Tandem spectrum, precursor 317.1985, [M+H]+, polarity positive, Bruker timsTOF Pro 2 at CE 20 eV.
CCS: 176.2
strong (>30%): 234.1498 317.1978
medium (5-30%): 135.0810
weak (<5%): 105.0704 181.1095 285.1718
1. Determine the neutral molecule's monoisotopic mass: 316.1899
2. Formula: C17H24N4O2
3. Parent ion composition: C17H25N4O2+
4. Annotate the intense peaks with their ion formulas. 285.1718 C16H21N4O+; 234.1498 C14H20NO2+; 135.0810 C9H11O+; 105.0704 C8H9+
5. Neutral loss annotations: CH4O (methanol) to 285.1718
6. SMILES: C1C(OC)CC(c2nc(C)n[nH]2)N1Cc1cccc(COC)c1
